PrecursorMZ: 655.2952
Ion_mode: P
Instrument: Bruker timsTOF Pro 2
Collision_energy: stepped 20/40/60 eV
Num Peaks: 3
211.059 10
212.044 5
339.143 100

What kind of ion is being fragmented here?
[2M+Na]+
neutral_monoisotopic_mass:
316.1535
Give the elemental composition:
C16H20N4O3
Which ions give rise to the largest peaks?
339.143 C16H20N4NaO3+; 211.059 C9H8N4NaO+
Which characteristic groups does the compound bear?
carboxylic acid, amide, pyridine, pyrazole
Annotation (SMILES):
CC(C)C(C)(CC(=O)O)NC(=O)c1cc(-n2cccn2)ccn1
